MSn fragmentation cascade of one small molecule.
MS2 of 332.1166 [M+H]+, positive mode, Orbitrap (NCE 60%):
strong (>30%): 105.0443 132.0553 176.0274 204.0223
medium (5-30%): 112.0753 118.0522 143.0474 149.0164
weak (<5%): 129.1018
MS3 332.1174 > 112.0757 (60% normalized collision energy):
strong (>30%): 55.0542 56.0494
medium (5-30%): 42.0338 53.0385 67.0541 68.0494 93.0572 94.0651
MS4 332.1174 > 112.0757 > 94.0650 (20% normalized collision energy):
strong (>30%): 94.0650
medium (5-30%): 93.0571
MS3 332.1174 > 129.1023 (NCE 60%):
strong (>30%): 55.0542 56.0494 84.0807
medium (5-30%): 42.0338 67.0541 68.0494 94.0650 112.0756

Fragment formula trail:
C15H18N5O2S+ -(C9H8N4OS)-> C6H10NO+ -(H2O)-> C6H8N+
C15H18N5O2S+ -(C9H5N3OS)-> C6H13N2O+
{"formula": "C15H17N5O2S", "smiles": "NC(=O)C1CCN(C(=O)c2snc(-c3ccccn3)c2N)CC1", "name": "1-[4-AMINO-3-(PYRIDIN-2-YL)-1,2-THIAZOLE-5-CARBONYL]PIPERIDINE-4-CARBOXAMIDE"}
